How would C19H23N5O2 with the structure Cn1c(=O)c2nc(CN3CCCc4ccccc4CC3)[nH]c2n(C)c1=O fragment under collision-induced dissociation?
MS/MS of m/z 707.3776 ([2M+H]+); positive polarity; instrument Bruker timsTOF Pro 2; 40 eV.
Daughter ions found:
large [> 30 %]: 162.126 [C11H16N+],354.194 [C19H24N5O2+]. medium [5–30 %]: 174.131,193.074 [C8H9N4O2+].
